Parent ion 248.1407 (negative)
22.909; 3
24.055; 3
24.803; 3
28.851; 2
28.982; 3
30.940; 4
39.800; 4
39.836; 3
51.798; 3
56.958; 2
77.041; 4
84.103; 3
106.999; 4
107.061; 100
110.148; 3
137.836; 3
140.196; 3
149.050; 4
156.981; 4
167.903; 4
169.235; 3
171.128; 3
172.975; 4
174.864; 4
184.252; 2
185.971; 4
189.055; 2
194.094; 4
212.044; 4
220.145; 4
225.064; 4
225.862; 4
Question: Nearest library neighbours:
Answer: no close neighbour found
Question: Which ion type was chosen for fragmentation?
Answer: [M-H]-
Question: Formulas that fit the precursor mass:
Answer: C13H19N3O2 (+1.0 ppm), C10H20FN3O3 (-3.6 ppm), C8H20ClN7 (+4.4 ppm), C11H24NO3P (-5.6 ppm), C12H24ClNO2 (-6.3 ppm)
Question: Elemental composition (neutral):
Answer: C13H19N3O2
Question: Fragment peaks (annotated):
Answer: 220.145 C12H18N3O-, 194.094 C9H12N3O2-, 107.061 C6H7N2-
Question: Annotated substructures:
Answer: amide; pyrazole
Question: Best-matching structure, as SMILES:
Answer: CC1Cc2c(C(=O)NCC3CC3)n[nH]c2C(C)O1
Question: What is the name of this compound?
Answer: rac-(5R,7S)-N-(cyclopropylmethyl)-5,7-dimethyl-1H,4H,5H,7H-pyrano[3,4-c]pyrazole-3-carboxamide
Question: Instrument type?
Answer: Bruker timsTOF Pro 2
Question: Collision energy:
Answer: 60 eV
Question: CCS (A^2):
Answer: 175.5
